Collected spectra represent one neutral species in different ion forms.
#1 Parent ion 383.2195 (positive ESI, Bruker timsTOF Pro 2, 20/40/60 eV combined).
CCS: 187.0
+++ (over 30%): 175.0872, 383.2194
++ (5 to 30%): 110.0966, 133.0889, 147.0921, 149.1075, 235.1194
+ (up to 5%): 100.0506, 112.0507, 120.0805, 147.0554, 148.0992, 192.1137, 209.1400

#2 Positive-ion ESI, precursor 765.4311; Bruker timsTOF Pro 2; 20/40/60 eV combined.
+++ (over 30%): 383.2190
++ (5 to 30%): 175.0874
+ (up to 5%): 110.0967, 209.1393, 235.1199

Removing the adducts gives 382.2122 from 383.2195 as [M+H]+, 382.2119 from 765.4311 as [2M+H]+.
{"formula": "C20H26N6O2", "fragments": "from the [M+H]+ precursor, 175.0872 C10H11N2O+; 149.1075 C9H13N2+; 147.0921 C9H11N2+; 133.0889 C9H11N+; 110.0966 C7H12N+", "smiles": "Cn1c(C2C(C3CC3)CCN2C(=O)NCc2ccnc(C3CC3)c2)n[nH]c1=O"}
